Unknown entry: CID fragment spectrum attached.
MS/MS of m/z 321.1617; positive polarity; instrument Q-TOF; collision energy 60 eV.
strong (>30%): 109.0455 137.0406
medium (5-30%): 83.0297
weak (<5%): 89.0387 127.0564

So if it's [M+H]+, the molecule itself is 321.1617 - 1.0073 = 320.1544 Da.
Exam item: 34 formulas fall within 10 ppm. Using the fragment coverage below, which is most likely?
C17H21FN2O3 +2.5 ppm, 100%
C15H23F3N2S +3.2 ppm, 100%
C10H18F2N8O2 +7.3 ppm, 100%
C12H19F3N6O -8.8 ppm, 100%
In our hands C17H21FN2O3 and C15H23F3N2S covered the product ions equally; we went with C17H21FN2O3 (+2.5 ppm, RDBE 8).
Reading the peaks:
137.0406 C8H6FO+, loss of C9H16N2O2
109.0455 C7H6F+, loss of C10H16N2O3; fluorobenzyl
Identified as CC(=O)N1CCOC2CCN(C(=O)c3ccc(F)c(C)c3)CC21 (molecular formula C17H21FN2O3).
